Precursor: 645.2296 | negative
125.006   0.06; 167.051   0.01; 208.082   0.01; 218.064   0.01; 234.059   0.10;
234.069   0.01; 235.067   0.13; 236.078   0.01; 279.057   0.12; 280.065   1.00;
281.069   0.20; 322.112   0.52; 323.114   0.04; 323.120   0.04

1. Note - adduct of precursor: [2M-H]-
2. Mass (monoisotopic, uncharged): 323.1191
3. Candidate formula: C16H21NO4S
4. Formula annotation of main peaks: 322.112 C16H20NO4S-; 280.065 C13H14NO4S-; 234.059 C12H12NO2S-; 125.006 C6H5OS-
5. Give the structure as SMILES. CC(C)S(=O)c1ccc(C(=O)N2CCCCC2C(=O)O)cc1
6. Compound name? (2R)-1-[4-(propane-2-sulfinyl)benzoyl]piperidine-2-carboxylic acid
7. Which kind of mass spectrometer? Bruker timsTOF Pro 2
8. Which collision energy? 40 eV
9. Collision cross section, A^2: 245.4
